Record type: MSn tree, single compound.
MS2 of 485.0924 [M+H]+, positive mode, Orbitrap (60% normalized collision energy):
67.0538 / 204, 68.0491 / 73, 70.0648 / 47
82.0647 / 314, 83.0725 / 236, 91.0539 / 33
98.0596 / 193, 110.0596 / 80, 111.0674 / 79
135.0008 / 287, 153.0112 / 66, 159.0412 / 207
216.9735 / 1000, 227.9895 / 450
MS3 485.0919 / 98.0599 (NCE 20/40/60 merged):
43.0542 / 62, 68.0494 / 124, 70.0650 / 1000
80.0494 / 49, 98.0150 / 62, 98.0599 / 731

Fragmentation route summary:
C20H20F3N4O3S2+, minus C15H12F3N3O2S2 gives C5H8NO+
From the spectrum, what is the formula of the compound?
C20H19F3N4O3S2
Structure, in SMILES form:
O=C(NCc1cccc(C(F)(F)F)c1)C1CCN(S(=O)(=O)c2cccc3nsnc23)CC1
